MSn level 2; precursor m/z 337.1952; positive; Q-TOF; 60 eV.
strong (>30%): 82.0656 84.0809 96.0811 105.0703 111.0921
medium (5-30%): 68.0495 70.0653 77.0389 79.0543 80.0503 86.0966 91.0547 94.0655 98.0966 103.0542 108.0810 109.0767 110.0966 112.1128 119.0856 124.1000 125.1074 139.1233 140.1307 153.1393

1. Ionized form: [M+H]+
2. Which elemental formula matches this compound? C18H28N2O2S
3. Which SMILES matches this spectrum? Cc1ccc(C)c(S(=O)(=O)CCN2CCCN(C3CC3)CC2)c1
